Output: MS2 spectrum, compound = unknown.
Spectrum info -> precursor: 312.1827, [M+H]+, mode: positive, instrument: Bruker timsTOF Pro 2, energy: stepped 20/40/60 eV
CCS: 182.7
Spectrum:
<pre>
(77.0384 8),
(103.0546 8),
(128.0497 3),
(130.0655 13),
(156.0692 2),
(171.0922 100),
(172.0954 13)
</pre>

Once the [M+H]+ adduct is accounted for, M = 312.1827 - 1.0073 = 311.1754 Da.
Tolerance 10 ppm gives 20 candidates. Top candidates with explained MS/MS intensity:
C14H22FN5O2 -1.1 ppm, 29%
C17H21N5O +2.6 ppm, 91%
C15H26N3O2P -2.7 ppm, 21%
C9H25N7O3S +4.7 ppm, 78%
C14H25N5OS -8.2 ppm, 20%
Formula C17H21N5O matches the most product ion signal (+2.6 ppm, 10 rings plus double bonds).
Assigned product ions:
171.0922 C11H11N2+, loss of C6H11N3O
77.0384 C6H5+, loss of C11H17N5O; phenyl
Fragment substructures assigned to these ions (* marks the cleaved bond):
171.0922 *Cc1cn(-c2ccccc2)nc1C
77.0384 *c1ccccc1
Structure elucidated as Cc1nn(-c2ccccc2)cc1CNc1nnc(C(C)(C)C)o1; its formula is C17H21N5O.
